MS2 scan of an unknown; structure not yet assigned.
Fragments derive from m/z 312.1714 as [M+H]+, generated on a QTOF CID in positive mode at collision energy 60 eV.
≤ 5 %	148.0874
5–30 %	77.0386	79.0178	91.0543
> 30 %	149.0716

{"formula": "C18H21N3O2", "smiles": "O1c2ccccc2CN(C(=O)c2cc3n(n2)CCCC3)CC1C"}
